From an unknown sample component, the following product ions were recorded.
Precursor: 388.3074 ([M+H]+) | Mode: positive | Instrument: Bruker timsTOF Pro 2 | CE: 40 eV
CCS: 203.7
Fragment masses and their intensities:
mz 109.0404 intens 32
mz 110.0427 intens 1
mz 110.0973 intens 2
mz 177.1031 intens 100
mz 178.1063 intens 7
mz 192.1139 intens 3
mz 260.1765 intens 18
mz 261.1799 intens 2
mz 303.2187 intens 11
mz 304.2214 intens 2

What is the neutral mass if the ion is [M+H]+? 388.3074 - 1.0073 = 387.3001 Da.
There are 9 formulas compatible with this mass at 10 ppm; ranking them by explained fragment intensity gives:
C22H37N5O +0.8 ppm, 94%
C17H37F4N5 +4.2 ppm, 16%
C22H42FNOS +7.8 ppm, 12%
C21H41NO5 +4.3 ppm, 11%
Anyone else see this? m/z 177.1031 fits C10H13N2O+ from C22H37N5O but nothing from C17H37F4N5.
Taking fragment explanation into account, C22H37N5O ranks highest (+0.8 ppm; RDBE 7).
The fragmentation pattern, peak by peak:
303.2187 C17H27N4O+, loss of piperidine (C5H11N)
260.1765 C15H22N3O+, loss of C7H16N2
192.1139 C10H14N3O+, loss of C12H24N2
177.1031 C10H13N2O+, loss of C12H25N3
109.0404 C5H5N2O+, loss of C17H33N3
These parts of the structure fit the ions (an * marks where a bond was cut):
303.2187 *C1(CNC(=O)c2cnn(C3CCCC3)c2C)CCN(C)CC1
192.1139 *NC(=O)c1cnn(C2CCCC2)c1C
177.1031 *C(=O)c1cnn(C2CCCC2)c1C
109.0404 *C(=O)c1cnn(*)c1C
Hence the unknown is Cc1c(C(=O)NCC2(N3CCCCC3)CCN(C)CC2)cnn1C1CCCC1, corresponding to C22H37N5O.
